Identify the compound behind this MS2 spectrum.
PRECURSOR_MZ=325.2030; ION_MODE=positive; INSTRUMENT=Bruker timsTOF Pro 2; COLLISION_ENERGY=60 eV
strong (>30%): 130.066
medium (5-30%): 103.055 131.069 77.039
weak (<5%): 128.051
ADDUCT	[M+H]+
FORMULA	C19H24N4O
GROUPS	secondary amine; benzene ring; indole; pyrazole
NAME	(2R,3S)-2-(1-ethyl-1H-pyrazol-4-yl)-N-[(1H-indol-7-yl)methyl]oxan-3-amine
SMILES	CCn1cc(C2OCCCC2NCc2cccc3cc[nH]c23)cn1
